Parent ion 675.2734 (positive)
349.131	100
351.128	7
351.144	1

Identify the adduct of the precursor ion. [2M+Na]+
Neutral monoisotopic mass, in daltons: 326.1413
Formula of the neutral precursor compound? C14H22N4O3S
MS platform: Bruker timsTOF Pro 2
CE: 20 eV
CCS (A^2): 245.7
